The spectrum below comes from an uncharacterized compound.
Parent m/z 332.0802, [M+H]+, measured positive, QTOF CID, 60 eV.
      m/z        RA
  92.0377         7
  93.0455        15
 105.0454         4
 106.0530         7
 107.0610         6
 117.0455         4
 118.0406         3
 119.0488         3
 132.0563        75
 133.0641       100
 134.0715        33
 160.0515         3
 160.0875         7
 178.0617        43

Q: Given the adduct [M+H]+, what is the neutral mass? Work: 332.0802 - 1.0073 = 331.0729 Da.
Taking C16H14ClN3O3 from the 76 candidates at 10 ppm (+1.7 ppm error, RDBE 11).
Assign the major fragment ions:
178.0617 C8H8N3O2+, loss of C8H7ClO
160.0875 C9H10N3+, loss of C7H5ClO3
134.0715 C7H8N3+, loss of C9H7ClO3
132.0563 C7H6N3+, loss of C9H9ClO3
119.0488 C8H7O+, loss of C8H8ClN3O2
117.0455 C7H5N2+, loss of C9H10ClNO3
Substructure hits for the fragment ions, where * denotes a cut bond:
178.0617 *OC(=O)c1cnc2c(c1)ncn2C
134.0715 *c1cnc2c(c1)ncn2C
132.0563 *c1cnc2c(c1)ncn2C
119.0488 *CCOc1ccc(*)cc1
The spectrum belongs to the C16H14ClN3O3 compound Cn1cnc2cc(C(=O)OCCOc3ccc(Cl)cc3)cnc21.
